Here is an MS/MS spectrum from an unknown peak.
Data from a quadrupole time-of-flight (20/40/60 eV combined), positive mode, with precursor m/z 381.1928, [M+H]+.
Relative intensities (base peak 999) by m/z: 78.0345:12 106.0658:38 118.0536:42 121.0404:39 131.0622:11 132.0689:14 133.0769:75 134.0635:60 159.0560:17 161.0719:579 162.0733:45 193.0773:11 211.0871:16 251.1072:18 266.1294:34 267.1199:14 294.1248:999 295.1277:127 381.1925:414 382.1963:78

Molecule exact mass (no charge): 380.1848
Report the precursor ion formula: C21H25N4O3+
Neutral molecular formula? C21H24N4O3
Determine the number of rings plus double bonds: 12
Substructures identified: amide; benzene ring; pyridine; morpholine
Connectivity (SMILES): Cc1ccc(C(=O)N2CCOCC2)cc1NC(=O)c1ccc(NC2CC2)nc1
